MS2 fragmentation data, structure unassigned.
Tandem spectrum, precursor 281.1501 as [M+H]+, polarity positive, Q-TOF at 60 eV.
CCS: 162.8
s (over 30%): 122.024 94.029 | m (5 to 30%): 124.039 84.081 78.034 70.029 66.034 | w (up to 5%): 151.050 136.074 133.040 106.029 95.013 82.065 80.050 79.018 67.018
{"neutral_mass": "280.1423", "precursor_ion": "C14H21N2O4+", "fragments": "122.024 C6H4NO2+, 94.029 C5H4NO+, 84.081 C5H10N+, 78.034 C5H4N+, 66.034 C4H4N+", "formula": "C14H20N2O4", "rdbe": "6", "groups": "amide, phenol, methoxy, pyridine, morpholine", "name": "5-[6-(methoxymethyl)-2,2-dimethylmorpholine-4-carbonyl]pyridin-2-ol", "smiles": "COCC1CN(C(=O)c2ccc(O)nc2)CC(C)(C)O1"}
